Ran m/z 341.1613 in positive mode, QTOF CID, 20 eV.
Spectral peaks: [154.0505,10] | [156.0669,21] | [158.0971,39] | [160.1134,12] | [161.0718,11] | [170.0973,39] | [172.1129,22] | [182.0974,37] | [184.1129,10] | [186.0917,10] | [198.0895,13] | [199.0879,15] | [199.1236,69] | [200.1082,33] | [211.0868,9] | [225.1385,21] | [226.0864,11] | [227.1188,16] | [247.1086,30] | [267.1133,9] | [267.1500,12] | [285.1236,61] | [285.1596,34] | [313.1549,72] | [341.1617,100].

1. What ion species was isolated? [M+H]+
2. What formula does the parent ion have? C18H21N4O3+
3. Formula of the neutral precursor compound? C18H20N4O3
4. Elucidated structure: O=C(c1cn(C2COCC2O)nn1)N1CC2(CCC2)c2ccccc21
5. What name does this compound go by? (3S,4R)-4-[4-({1',2'-dihydrospiro[cyclobutane-1,3'-indol]-1'-yl}carbonyl)-1H-1,2,3-triazol-1-yl]oxolan-3-ol
